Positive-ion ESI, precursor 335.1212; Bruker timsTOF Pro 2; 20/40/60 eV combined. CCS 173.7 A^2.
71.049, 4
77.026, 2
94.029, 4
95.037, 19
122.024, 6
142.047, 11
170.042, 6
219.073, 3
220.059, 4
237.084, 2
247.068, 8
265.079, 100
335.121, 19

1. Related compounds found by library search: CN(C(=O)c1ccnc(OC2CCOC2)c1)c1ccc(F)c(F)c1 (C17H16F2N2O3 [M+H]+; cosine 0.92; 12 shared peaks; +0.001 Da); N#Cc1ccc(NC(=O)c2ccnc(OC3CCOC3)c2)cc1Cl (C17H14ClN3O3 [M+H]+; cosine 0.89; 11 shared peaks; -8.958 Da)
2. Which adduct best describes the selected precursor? [M+H]+
3. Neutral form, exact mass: 334.1129
4. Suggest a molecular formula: C17H16F2N2O3
5. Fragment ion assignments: 265.079 C13H11F2N2O2+, 142.047 C7H6F2N+, 95.037 C5H5NO+
6. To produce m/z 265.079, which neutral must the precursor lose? C4H6O
7. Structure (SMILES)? CN(C(=O)c1ccnc(OC2CCOC2)c1)c1cc(F)ccc1F
